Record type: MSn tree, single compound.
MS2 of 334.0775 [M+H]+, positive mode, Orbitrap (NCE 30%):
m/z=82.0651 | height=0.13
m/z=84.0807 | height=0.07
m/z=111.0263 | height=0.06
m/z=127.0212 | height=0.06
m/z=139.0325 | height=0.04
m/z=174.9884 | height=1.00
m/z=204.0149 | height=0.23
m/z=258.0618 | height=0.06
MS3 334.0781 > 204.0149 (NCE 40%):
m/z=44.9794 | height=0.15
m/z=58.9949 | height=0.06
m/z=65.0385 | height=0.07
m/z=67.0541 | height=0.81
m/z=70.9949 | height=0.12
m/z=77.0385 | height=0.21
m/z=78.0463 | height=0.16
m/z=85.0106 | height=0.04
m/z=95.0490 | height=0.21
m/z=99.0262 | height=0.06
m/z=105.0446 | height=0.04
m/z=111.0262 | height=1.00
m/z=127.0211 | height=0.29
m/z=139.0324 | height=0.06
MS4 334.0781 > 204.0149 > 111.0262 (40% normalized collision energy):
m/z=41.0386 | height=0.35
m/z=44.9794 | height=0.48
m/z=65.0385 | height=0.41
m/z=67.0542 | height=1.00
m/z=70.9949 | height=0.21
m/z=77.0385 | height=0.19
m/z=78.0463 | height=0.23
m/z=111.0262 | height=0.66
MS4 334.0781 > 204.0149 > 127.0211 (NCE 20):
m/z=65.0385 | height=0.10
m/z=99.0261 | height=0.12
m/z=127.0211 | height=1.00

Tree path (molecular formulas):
C13H20NO5S2+ -(C6H10O3)-> C7H10NO2S2+ -(CH3NO2S)-> C6H7S+
1. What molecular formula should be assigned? C13H19NO5S2
2. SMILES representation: Cc1cc(S(=O)(=O)N2CCC(OCC(=O)O)CC2)c(C)s1
